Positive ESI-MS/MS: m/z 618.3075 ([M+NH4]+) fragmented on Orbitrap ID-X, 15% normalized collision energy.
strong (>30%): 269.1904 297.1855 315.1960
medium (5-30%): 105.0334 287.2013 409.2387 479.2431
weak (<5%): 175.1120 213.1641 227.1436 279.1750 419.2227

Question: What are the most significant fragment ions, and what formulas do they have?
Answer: 479.2431 C29H35O6+, 419.2227 C27H31O4+, 409.2387 C26H33O4+, 315.1960 C20H27O3+, 297.1855 C20H25O2+, 105.0334 C7H5O+
Question: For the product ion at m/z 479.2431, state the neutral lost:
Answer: C7H9NO2
Question: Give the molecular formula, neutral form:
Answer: C36H40O8
Question: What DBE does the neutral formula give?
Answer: 17
Question: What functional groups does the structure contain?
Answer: ester, ketone, benzene ring
Question: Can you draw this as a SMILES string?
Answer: CC(=O)OC12CC(C)C(OC(=O)c3ccccc3)C1C=C(C)C(OC(=O)c1ccccc1)CC(=O)C(C)(C)C=CC(C)C2=O
